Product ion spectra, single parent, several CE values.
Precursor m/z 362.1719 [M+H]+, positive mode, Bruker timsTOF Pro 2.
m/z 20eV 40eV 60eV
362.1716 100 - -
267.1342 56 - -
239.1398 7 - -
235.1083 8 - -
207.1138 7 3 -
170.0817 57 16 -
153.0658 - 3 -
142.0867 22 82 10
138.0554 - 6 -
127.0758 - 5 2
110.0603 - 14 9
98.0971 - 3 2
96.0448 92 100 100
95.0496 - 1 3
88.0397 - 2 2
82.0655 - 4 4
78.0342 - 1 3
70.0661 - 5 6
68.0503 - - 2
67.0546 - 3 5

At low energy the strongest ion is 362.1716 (C18H24N3O5+), but at high energy 96.0448 (C5H6NO+) outgrows it.
- Write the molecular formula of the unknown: C18H23N3O5
- Candidate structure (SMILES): COC(=O)C1CCN(C(=O)C(=O)N2CCC(Oc3ccncc3)C2)CC1
